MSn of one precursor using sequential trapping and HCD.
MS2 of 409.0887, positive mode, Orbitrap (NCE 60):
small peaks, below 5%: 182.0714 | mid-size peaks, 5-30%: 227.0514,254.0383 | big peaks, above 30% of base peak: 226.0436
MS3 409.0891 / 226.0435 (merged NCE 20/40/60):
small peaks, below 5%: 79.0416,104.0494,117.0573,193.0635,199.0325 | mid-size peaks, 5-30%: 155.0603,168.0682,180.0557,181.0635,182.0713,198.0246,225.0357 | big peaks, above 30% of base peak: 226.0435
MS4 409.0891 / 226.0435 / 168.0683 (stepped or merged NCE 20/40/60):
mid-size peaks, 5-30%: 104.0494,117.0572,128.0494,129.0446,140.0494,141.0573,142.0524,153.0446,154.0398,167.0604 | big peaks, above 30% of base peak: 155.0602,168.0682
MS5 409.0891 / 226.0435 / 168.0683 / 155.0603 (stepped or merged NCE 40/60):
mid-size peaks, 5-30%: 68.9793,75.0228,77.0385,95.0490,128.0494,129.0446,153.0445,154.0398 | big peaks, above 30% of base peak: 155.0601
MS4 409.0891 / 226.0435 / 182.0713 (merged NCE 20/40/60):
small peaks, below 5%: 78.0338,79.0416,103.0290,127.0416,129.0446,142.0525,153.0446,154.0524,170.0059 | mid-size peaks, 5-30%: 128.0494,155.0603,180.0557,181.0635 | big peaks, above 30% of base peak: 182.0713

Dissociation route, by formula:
C21H18ClN4OS+, minus C9H10ClNO gives C12H8N3S+, minus CS gives C11H8N3+
ADDUCT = [M+H]+
FORMULA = C21H17ClN4OS
SMILES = Nc1c(C(=O)NCCc2ccc(Cl)cc2)sc2nc(-c3ccncc3)ccc12
